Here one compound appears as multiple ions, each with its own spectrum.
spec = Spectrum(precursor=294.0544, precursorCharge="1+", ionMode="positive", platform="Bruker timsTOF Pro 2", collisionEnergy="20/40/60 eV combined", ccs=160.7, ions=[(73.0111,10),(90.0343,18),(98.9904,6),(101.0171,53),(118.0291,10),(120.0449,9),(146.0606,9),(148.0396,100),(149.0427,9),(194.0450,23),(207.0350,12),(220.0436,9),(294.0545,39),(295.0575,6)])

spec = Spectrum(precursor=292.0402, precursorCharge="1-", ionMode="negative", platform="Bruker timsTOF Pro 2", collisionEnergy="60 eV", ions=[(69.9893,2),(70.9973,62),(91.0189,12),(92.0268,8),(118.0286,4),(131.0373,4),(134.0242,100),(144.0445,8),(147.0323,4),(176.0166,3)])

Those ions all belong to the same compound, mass 293.0471 from 294.0544 as [M+H]+, 293.0475 from 292.0402 as [M-H]-.
So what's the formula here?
C12H11N3O4S
Peak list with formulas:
from the [M+H]+ precursor, 194.0450 C9H8NO4+, 148.0396 C8H6NO2+, 118.0291 C7H4NO+, 101.0171 C3H5N2S+, 90.0343 C6H4N+
Suggested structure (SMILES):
Cc1nnsc1C(=O)Nc1cccc(OCC(=O)O)c1
